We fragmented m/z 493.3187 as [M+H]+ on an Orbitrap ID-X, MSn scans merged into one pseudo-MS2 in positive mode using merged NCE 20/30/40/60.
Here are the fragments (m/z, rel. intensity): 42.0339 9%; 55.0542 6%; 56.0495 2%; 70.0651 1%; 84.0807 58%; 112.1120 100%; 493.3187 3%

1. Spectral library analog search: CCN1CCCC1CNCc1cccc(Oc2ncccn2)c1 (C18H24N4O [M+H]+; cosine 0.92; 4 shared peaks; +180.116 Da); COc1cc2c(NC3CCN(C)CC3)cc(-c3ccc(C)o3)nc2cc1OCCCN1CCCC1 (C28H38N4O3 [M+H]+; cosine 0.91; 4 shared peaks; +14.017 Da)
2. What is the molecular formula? C29H40N4O3
3. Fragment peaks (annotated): 112.1120 C7H14N+, 84.0807 C5H10N+, 55.0542 C4H7+, 42.0339 C2H4N+
4. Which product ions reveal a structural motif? 84.0807 = tetrahydropyridinium (piperidine type)
5. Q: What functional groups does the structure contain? methoxy, tertiary amine, benzene ring, pyridine, piperidine, pyrrolidine, furan
6. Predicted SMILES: COc1cc2c(NCC3CCN(C)CC3)cc(-c3ccc(C)o3)nc2cc1OCCCN1CCCC1
